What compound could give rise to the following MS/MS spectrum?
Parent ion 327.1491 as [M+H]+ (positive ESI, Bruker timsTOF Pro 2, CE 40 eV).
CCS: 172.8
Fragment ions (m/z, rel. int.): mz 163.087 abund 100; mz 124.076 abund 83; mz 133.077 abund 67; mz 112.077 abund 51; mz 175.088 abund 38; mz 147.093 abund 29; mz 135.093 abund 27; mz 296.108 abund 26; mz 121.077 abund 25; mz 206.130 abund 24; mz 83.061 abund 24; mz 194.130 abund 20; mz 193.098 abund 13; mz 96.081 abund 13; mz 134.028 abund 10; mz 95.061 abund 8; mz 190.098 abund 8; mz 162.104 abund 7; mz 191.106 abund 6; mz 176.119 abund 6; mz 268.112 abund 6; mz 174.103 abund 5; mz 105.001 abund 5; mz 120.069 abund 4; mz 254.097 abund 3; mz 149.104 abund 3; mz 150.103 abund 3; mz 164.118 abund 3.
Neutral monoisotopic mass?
326.1413
Precursor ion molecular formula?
C14H23N4O3S+
Which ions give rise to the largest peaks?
163.087 C9H11N2O+; 133.077 C8H9N2+; 124.076 C7H10NO+
From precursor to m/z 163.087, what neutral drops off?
C5H12N2O2S
MolecularFormula:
C14H22N4O3S
Ring/double-bond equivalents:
6
Putative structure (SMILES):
CN1C(=O)CCC(CNS(=O)(=O)C2CC2)C1c1nccn1C
